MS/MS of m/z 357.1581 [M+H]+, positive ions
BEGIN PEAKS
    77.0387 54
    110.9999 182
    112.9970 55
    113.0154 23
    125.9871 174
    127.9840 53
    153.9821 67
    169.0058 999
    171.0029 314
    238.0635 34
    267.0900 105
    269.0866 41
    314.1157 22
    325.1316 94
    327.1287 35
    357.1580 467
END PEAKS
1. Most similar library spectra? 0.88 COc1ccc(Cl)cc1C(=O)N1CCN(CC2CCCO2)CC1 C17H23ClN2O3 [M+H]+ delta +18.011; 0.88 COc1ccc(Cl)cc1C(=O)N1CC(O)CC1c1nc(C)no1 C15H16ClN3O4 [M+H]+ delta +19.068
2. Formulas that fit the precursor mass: C18H20F4N2O (-1.0 ppm), C17H25ClN2O4 (+1.5 ppm), C12H25FN4O5S (-6.0 ppm), C17H25ClF4O (-6.1 ppm), C10H24N6O6S (+8.5 ppm); 68 CHNOPSFCl formulas within 10 ppm
3. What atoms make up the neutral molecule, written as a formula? C17H25ClN2O4
4. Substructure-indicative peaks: 77.0387 = phenyl
5. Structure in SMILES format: COCC(COC)N1CCN(C(=O)c2cc(Cl)ccc2OC)CC1
6. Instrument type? Bruker timsTOF Pro 2
7. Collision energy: 20/40/60 eV combined
8. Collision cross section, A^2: 185.1
